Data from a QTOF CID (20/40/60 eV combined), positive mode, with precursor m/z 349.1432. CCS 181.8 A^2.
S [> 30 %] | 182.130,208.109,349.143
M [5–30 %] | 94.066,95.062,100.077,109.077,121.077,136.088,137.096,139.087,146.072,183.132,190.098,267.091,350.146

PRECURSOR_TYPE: [M+H]+
Predicted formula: C17H21ClN4O2
Structure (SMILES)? Cc1cccc(NC(=O)N2CCOC(C)(c3cnn(C)c3)C2)c1Cl
Compound: N-(2-chloro-3-methylphenyl)-2-methyl-2-(1-methyl-1H-pyrazol-4-yl)morpholine-4-carboxamide
